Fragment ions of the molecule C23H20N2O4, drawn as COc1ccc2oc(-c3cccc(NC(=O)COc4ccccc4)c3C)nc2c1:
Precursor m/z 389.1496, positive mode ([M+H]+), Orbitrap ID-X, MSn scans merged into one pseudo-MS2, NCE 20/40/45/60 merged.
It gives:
m/z | 389.1491 | 281.0922 | 295.1079 | 267.1128 | 107.0489 | 51.0229 | 254.1050 | 77.0384 | 253.0972 | 255.1128 | 280.0843 | 252.0893 | 95.0490 | 266.0686 | 238.0737 | 79.0540
I(rel) | 100 | 52 | 46 | 35 | 21 | 21 | 19 | 18 | 15 | 13 | 11 | 11 | 11 | 10 | 10 | 9
assignment | C23H21N2O4+ | C16H13N2O3+ | C17H15N2O3+ | C16H15N2O2+ | C7H7O+ | - | C15H14N2O2+ | C6H5+ | C15H13N2O2+ | C15H15N2O2+ | C16H12N2O3+ | C15H12N2O2+ | C6H7O+ | C15H10N2O3+ | C14H10N2O2+ | C6H7+
